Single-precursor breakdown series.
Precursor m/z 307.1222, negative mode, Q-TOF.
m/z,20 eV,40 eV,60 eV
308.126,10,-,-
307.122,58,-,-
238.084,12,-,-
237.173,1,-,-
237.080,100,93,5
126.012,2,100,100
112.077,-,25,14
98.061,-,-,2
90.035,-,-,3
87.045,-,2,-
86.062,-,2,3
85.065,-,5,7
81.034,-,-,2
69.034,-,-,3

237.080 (C12H14ClN2O-) is most intense at low collision energy but is overtaken by 126.012 (C6H5ClN-) at high collision energy.
Question: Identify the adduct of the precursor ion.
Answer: [M-H]-
Question: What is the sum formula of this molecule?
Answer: C16H21ClN2O2
Question: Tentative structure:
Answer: CCCC(=O)N1CCCC(C(=O)Nc2cccc(Cl)c2)C1
